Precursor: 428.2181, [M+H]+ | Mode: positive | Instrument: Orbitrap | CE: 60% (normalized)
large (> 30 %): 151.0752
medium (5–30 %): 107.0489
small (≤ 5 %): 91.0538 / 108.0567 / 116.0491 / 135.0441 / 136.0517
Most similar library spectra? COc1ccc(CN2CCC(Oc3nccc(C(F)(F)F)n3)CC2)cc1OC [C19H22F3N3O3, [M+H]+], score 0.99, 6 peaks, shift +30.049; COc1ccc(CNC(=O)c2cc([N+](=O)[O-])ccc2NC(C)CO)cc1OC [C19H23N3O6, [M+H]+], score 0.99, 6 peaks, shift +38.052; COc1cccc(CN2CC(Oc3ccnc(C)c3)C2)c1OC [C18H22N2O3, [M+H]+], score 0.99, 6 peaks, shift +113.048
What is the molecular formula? C23H29N3O5
Annotated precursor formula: C23H30N3O5+
Structurally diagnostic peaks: 107.0489 = hydroxybenzyl, 91.0538 = benzyl/tropylium
Propose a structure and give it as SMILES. CCOc1ccc(N2CC(CNC(=O)NCc3ccc(OC)c(OC)c3)CC2=O)cc1
